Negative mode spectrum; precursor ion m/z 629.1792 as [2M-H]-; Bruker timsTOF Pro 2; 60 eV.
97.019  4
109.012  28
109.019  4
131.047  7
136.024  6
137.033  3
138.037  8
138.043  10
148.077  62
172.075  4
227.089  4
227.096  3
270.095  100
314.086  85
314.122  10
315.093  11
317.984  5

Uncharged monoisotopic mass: 315.0929. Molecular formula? C17H17NO3S. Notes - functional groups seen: carboxylic acid, amide, benzene ring, thiophene. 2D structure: O=C(O)c1ccc(CCC(=O)N2CCc3sccc3C2)cc1. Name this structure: 4-(3-oxo-3-{4H,5H,6H,7H-thieno[3,2-c]pyridin-5-yl}propyl)benzoic acid.
